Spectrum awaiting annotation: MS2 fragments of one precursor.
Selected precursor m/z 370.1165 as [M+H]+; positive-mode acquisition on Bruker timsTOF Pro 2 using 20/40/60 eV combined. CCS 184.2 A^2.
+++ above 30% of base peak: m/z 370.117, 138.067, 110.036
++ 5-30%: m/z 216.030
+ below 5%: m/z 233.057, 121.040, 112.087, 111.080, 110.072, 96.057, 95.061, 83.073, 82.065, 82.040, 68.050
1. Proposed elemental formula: C12H18F3N5O3S
2. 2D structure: CCn1cc(NC(=O)NC2CCN(S(=O)(=O)C(F)(F)F)CC2)cn1
